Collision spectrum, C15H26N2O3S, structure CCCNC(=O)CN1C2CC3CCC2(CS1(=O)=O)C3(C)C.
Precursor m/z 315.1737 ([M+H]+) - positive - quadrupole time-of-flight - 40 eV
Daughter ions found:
low abundance (0-5%): 133.102. less abundant (5-30%): 77.039 79.055 105.071 109.102 117.103 164.144. abundant (30-100%): 91.055 93.071 107.086 135.118 228.107.
